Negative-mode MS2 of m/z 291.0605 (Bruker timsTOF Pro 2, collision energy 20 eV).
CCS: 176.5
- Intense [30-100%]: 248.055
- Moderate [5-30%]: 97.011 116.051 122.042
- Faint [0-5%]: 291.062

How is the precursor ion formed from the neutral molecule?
[M-H]-
Possible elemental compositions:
C14H13FN2O2S (-1.4 ppm), C16H14ClFO2 (+3.9 ppm), C9H16F4N2S2 (-4.5 ppm), C8H18ClFN2O4S (+6.1 ppm), C18H13O2P (+8.4 ppm); 55 CHNOPSFCl formulas within 10 ppm
Proposed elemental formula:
C14H13FN2O2S
Elemental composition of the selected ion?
C14H12FN2O2S-
What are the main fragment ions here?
248.055 C13H11FNOS-, 122.042 C7H5FN-, 116.051 C8H6N-, 97.011 C5H5S-
Any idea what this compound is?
2-(4-fluorophenyl)-2-[(4-methylthiophen-3-yl)formamido]acetamide
Tentative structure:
Cc1cscc1C(=O)NC(C(N)=O)c1ccc(F)cc1
